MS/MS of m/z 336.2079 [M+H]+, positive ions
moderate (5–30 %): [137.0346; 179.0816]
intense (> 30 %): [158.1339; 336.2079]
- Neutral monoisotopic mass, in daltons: 335.2009
- Neutral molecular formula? C18H26FN3O2
- Unsaturation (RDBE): 7
- Which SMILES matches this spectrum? CC(C)Oc1cnccc1NC(=O)N1C2CCC1CC(CCF)C2
- Instrument: Orbitrap ID-X
- CE: NCE 20%
